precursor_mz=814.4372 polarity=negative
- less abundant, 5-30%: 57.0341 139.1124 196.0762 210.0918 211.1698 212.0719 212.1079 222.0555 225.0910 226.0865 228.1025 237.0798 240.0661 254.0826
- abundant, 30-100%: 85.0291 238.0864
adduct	[M+HCOO]-
neutral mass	769.4401
formula	C43H63NO11
precursor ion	C44H64NO13-
class	Milbemycins
smiles	COC1CC(OC2C(C)=CCC3CC(CC4(CCC(C)C(C5CCCCC5)O4)O3)OC(=O)C3C=C(C)C(=NO)C4OCC(=CC=CC2C)C34O)OC(C)C1O
name	selamectin
instrument	Orbitrap ID-X
collision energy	NCE 60%
